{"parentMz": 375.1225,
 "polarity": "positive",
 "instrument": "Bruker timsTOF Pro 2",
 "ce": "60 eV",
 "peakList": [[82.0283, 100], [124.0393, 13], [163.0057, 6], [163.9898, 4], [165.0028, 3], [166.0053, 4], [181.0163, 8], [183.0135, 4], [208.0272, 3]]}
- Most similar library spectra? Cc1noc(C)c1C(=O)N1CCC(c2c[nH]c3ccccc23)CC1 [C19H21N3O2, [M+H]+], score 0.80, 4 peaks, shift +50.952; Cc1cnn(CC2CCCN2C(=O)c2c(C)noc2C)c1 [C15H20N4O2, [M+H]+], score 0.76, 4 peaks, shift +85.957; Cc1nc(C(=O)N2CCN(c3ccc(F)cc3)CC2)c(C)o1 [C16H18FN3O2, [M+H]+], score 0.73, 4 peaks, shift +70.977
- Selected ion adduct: [M+H]+
- Neutral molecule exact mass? 374.1146
- Which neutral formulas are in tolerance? C21H20F2O2S (0.0 ppm), C18H19ClN4O3 (+1.8 ppm), C16H21ClF2N4S (+2.3 ppm), C10H20ClFN6O6 (+9.4 ppm); 131 CHNOPSFCl formulas within 10 ppm
- Formula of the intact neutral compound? C18H19ClN4O3
- Which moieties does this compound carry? amide; benzene ring; pyrimidine; aryl chloride
- SMILES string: CCCN(Cc1nc2cc(Cl)ccc2c(=O)[nH]1)C(=O)c1c(C)noc1C
